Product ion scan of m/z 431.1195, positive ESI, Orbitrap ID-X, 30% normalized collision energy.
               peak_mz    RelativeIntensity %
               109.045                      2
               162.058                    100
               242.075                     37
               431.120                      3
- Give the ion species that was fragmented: [M+H]+
- Molecule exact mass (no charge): 430.1133
- What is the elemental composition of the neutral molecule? C20H22N4O3S2
- Top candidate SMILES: CS(=O)(=O)N1CCCCC1C(=O)N(Cc1ccccn1)c1nc2ccccc2s1
